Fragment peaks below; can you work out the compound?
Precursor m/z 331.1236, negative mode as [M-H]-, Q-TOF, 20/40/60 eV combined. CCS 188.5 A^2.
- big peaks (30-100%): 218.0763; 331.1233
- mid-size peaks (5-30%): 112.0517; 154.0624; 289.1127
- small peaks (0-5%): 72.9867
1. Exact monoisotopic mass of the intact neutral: 332.1307
2. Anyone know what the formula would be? C16H20N4O2S
3. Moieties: amide; benzene ring
4. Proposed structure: CC(=O)NC(C)C(=O)Nc1nnc(C(C)(C)c2ccccc2)s1
